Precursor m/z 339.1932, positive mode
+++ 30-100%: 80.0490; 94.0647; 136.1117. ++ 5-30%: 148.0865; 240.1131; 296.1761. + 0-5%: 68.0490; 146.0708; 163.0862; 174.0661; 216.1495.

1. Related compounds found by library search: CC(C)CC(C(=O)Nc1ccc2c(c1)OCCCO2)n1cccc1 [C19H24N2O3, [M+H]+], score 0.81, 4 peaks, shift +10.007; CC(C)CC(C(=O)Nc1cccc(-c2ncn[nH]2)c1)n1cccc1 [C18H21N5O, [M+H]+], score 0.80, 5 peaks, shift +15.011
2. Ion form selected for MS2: [M+H]+
3. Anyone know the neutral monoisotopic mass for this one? 338.1855
4. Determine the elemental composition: C18H22N6O
5. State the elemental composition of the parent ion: C18H23N6O+
6. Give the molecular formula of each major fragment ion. 136.1117 C9H14N+, 94.0647 C6H8N+, 80.0490 C5H6N+
7. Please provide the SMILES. c1(-n2nnnc2C)cccc(NC(=O)C(CC(C)C)n2cccc2)c1
8. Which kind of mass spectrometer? Orbitrap ID-X
9. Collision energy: NCE 30
